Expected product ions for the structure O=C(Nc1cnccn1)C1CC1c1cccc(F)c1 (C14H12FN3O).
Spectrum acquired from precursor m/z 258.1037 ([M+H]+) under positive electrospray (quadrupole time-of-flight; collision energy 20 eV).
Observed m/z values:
96.056:100[C4H6N3+] 135.055:3[C7H7N2O+] 135.060:27[C9H8F+] 145.043:4[C10H6F+] 163.056:56[C10H8FO+] 166.062:4 203.084:3 230.096:3 240.092:9[C14H11FN3+] 258.103:52[C14H13FN3O+]
CCS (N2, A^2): 153.6
